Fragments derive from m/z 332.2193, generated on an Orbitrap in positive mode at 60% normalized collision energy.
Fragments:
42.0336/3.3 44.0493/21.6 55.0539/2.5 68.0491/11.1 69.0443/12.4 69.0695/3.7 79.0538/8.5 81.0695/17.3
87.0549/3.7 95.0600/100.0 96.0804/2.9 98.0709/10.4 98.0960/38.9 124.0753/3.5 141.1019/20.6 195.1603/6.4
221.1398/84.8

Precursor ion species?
[M+H]+
What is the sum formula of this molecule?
C16H25N7O
SMILES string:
Cc1nc(C)n(CC2CCCN(C(=O)NC(C)c3cn[nH]c3)C2)n1
